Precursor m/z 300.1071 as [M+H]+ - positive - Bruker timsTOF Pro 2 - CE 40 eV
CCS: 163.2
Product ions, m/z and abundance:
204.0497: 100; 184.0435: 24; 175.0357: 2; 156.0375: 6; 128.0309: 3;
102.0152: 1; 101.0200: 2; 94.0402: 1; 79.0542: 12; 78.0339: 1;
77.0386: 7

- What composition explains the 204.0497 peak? C6H5F3N5+
- Anyone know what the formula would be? C12H12F3N5O
- Which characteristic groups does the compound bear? alcohol; aniline nitrogen; trifluoromethyl
- Assigned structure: OCC1C=CC(Nc2ccc3nnc(C(F)(F)F)n3n2)C1
- Which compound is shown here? [(1R,4S)-4-{[3-(trifluoromethyl)-[1,2,4]triazolo[4,3-b]pyridazin-6-yl]amino}cyclopent-2-en-1-yl]methanol
